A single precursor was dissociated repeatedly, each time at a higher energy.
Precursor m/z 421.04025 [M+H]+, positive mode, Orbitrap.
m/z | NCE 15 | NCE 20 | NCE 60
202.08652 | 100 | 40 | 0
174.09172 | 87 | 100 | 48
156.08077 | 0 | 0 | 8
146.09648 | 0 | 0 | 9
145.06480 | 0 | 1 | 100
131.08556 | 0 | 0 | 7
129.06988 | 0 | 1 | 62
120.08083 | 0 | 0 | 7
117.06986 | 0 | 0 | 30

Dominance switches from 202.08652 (C12H12NO2+) to 145.06480 (C10H9O+) across the collision energy range.
Main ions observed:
202.08652 C12H12NO2+, 174.09172 C11H12NO+, 145.06480 C10H9O+, 129.06988 C10H9+, 117.06986 C9H9+
Chemical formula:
C18H17IN2O2
Any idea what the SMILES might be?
O=C(CN1CC(c2ccccc2)CC1=O)Nc1ccccc1I
